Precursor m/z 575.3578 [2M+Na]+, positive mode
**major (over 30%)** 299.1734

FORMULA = C16H24N2O2
FRAGMENTS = 299.1734 C16H24N2NaO2+
INSTRUMENT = Bruker timsTOF Pro 2
COLLISION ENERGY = stepped 20/40/60 eV
CCS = 243.6
